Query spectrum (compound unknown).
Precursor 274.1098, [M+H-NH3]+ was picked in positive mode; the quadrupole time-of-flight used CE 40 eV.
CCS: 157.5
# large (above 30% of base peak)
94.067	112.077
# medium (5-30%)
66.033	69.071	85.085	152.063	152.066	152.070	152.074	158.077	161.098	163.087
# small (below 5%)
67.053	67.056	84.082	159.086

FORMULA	C12H22N2O4S
GROUPS	amide; piperidine
SMILES	C1CC(C(N)=O)CN(C(=O)CS(=O)(=O)CC(C)C)C1
